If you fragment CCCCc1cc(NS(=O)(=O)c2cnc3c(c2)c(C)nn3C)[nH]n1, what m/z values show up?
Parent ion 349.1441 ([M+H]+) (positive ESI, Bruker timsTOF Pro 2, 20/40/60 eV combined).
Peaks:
intense (30-100%): m/z 349.145
moderate (5-30%): m/z 96.056 97.064 138.103 139.110 146.072 147.079 148.087 200.093 283.167
faint (0-5%): m/z 110.072 119.061 134.072 194.039 210.034 212.049 226.102 227.111 256.156
CCS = 192.2
